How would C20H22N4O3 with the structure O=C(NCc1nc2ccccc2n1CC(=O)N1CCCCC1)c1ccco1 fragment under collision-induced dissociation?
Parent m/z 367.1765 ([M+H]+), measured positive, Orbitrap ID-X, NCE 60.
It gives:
>30%: 98.096 145.076 | 5-30%: 84.080 95.012 | <5%: 131.060
